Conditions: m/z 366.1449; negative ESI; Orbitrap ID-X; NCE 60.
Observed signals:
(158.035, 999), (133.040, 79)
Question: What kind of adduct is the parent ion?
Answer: [M+Cl]-
Question: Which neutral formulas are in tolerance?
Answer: C15H21N7O2 (-0.5 ppm), C17H24F3NO2 (-1.3 ppm), C20H23F2NO (+2.2 ppm); 14 CHNOPSFCl formulas within 5 ppm
Question: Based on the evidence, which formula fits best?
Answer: C15H21N7O2
Question: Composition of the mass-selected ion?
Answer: C15H21ClN7O2-
Question: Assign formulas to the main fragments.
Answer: 133.040 C7H5N2O-
Question: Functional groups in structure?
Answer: alcohol; tertiary amine; urea; benzene ring; piperazine
Question: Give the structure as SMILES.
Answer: CC(O)CN1CCN(C(=O)Nc2ccc(-n3cnnn3)cc2)CC1
